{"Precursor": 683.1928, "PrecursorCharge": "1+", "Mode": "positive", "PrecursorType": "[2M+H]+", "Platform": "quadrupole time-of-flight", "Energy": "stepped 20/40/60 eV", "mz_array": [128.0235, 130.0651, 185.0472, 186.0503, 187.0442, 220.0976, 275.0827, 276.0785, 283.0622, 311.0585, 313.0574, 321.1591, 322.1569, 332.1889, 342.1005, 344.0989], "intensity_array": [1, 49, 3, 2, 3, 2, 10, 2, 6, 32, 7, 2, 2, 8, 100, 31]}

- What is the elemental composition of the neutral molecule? C18H16ClN3O2
- Translate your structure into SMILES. c12ccccc1[nH]cc2CC(=O)Nc1cc(C(=O)NC)ccc1Cl
